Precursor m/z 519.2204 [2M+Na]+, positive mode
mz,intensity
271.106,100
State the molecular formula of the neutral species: C13H16N2O3. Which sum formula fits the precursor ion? C26H32N4NaO6+. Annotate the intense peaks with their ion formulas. 271.106 C13H16N2NaO3+. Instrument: Bruker timsTOF Pro 2. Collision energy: stepped 20/40/60 eV. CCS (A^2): 218.0.
